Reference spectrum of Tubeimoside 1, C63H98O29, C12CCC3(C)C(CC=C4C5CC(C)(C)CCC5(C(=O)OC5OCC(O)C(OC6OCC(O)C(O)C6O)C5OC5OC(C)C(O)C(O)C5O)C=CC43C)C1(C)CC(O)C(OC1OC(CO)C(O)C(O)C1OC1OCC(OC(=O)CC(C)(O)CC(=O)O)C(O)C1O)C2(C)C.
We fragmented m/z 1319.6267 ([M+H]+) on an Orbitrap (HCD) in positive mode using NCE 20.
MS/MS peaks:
strong (>30%): 97.0281 [C5H5O2+] 111.0438 [C6H7O2+] 175.0600 [C7H11O5+] 225.0758 241.0708 [C11H13O6+] 259.0812 [C11H15O7+] 277.0922 [C11H17O8+] 369.1194 387.1291 405.1397 [C17H25O11+]
medium (5-30%): 127.0389 [C6H7O3+] 145.0491 [C6H9O4+] 157.0493 [C7H9O4+] 163.0602 [C6H11O5+] 273.0970 [C12H17O7+] 319.1033 [C13H19O9+] 453.3362 471.3484 519.1666
